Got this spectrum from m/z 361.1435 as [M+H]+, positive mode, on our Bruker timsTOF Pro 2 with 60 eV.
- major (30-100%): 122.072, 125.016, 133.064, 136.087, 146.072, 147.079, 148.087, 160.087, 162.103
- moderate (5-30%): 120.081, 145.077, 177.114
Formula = C18H21ClN4O2
Smiles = Cc1cc(OCC(=O)N2CCCC(c3ccnc(N)n3)C2)ccc1Cl
